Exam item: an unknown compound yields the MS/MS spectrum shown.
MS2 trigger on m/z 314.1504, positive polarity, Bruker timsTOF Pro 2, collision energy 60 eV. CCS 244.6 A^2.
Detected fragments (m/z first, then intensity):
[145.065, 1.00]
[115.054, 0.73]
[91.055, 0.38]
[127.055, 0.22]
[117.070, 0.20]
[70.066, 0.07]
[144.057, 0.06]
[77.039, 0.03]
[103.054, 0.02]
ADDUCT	[M+H]+
FORMULA	C17H19N3O3
SMILES	C1(=O)CN(C(=O)NCc2oc3ccccc3c2C)CN1C1CC1
